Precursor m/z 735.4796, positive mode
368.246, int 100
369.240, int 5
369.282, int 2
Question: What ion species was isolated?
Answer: [2M+H]+
Question: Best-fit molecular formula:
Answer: C21H29N5O
Question: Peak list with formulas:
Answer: 368.246 C21H30N5O+
Question: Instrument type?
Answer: Bruker timsTOF Pro 2
Question: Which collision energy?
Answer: 40 eV
Question: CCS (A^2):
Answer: 275.4
